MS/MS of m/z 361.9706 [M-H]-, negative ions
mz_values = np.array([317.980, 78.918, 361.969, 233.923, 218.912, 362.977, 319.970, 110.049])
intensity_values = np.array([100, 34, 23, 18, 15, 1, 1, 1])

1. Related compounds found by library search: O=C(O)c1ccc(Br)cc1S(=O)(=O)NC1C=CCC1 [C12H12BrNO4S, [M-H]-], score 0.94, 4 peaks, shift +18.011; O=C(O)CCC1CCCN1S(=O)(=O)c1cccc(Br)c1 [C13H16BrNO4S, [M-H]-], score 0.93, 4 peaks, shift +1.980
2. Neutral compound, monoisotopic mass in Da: 362.9776
3. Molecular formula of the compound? C12H14BrNO5S
4. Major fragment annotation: 317.980 C11H13BrNO3S-, 233.923 C6H5BrNO2S-, 218.912 C6H4BrO2S-, 78.918 Br-
5. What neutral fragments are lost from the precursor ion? CO2 (carbon dioxide) to 317.980
6. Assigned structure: COC1(C(=O)O)CCN(S(=O)(=O)c2cccc(Br)c2)C1
7. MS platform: Bruker timsTOF Pro 2
8. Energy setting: stepped 20/40/60 eV
9. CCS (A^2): 187.4
